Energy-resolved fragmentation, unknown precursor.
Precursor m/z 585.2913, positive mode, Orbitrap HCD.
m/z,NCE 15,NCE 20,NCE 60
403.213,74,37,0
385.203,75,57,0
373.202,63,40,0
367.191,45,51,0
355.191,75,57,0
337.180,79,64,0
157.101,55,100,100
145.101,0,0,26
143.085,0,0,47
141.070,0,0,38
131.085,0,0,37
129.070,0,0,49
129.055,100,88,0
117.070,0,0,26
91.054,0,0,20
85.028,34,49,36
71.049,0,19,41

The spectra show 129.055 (C6H9O3+) as the strongest signal at low energy, with 157.101 (C12H13+) taking its place at high energy.
Ion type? [M+H]+
Which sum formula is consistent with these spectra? C29H44O12
Is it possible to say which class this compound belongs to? Steroid lactones
What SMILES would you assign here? CC1OC(OC2CC(O)C3(CO)C4C(O)CC5(C)C(C6=CC(=O)OC6)CCC5(O)C4CCC3(O)C2)C(O)C(O)C1O
Identify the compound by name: ouabain
Documented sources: Strophanthus kombe, Strophanthus gratus, Acokanthera schimperi, among others
